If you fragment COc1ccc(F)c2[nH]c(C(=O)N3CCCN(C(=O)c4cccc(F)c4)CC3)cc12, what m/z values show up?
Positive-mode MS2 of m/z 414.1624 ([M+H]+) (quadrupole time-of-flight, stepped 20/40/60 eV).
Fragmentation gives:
123.0247=52, 137.0403=18 C8H6FO+, 164.0513=32, 180.0826=11, 192.0459=100 C10H7FNO2+, 223.1246=28 C12H16FN2O+, 249.1044=33, 414.1629=20 C22H22F2N3O3+
